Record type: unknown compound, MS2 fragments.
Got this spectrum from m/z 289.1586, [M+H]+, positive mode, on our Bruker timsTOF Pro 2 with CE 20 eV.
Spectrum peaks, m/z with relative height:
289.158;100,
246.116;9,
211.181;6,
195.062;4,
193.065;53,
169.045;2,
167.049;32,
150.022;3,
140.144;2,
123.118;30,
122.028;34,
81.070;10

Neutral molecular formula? C13H24N2O3S
Present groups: amide; sulfonamide; pyrrolidine
Candidate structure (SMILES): CC1CC2CCCCC2N1C(=O)CN(C)S(C)(=O)=O
What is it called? N-methyl-N-[2-(2-methyl-octahydro-1H-indol-1-yl)-2-oxoethyl]methanesulfonamide
